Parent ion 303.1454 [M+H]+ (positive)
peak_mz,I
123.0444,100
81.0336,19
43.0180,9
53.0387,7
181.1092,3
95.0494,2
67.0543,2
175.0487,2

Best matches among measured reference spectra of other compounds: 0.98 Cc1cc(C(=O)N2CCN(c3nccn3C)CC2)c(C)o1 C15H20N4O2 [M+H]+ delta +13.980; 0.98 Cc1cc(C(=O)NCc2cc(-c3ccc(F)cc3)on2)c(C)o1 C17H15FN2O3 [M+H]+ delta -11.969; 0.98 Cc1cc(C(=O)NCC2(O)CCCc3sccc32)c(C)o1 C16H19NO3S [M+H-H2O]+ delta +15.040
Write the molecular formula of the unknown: C15H18N4O3
Output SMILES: Cc1cc(C(=O)Nc2nn(C)c3c2CC(C)C(=O)N3)c(C)o1
Instrument: Orbitrap ID-X
Energy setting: NCE 60%
